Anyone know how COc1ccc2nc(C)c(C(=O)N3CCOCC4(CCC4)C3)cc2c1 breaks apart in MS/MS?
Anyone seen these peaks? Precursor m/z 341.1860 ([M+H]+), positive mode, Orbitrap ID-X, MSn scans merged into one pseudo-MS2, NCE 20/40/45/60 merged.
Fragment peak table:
DOMINANT (> 30 %): 131.0729 [C9H9N+], 172.0759 [C11H10NO+], 200.0708 [C12H10NO2+], 202.0864 [C12H12NO2+], 341.1859 [C20H25N2O3+] | INTERMEDIATE (5–30 %): 102.0464, 129.0572 [C9H7N+], 130.0651 [C9H8N+], 157.0522 [C10H7NO+], 159.0678 [C10H9NO+], 174.0915 [C11H12NO+], 313.1552 [C18H21N2O3+]
